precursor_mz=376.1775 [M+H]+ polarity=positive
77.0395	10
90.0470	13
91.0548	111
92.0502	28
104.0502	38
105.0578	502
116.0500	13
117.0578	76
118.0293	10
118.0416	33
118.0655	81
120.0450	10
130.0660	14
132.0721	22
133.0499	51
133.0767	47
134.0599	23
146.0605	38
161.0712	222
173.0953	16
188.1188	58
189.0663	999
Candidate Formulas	C14H26F4N3O2P (+0.9 ppm), C21H21N5O2 (+1.9 ppm), C12H28Cl2FN7O (-3.8 ppm); 71 CHNOPSFCl formulas within 10 ppm
Formula	C21H21N5O2
Fragments	189.0663 C10H9N2O2+, 188.1188 C11H14N3+, 161.0712 C9H9N2O+, 133.0767 C8H9N2+, 118.0655 C8H8N+, 117.0578 C8H7N+, 105.0578 C7H7N+, 91.0548 C7H7+
Smiles	Cc1ccccc1-c1cc(NC(=O)c2ccc(N3CCNC3=O)cc2)n(C)n1
Instrument	Bruker timsTOF Pro 2
Collision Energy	60 eV
Ccs	204.6
